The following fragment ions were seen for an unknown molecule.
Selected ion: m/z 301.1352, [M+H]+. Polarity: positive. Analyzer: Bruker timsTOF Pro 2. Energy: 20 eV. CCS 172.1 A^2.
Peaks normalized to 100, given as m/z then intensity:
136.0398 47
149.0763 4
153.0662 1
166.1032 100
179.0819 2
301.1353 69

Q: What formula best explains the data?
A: C17H17FN2O2
Q: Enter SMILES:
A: Cc1cc(=O)c(C(=O)N2Cc3cc(F)ccc3CC2C)c[nH]1
